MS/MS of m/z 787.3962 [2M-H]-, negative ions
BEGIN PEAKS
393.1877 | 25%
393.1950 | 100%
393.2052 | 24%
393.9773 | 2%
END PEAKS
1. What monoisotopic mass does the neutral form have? 394.2005
2. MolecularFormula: C22H26N4O3
3. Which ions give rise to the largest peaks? 393.1950 C22H25N4O3-
4. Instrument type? Bruker timsTOF Pro 2
5. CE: 20 eV
6. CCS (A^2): 276.2
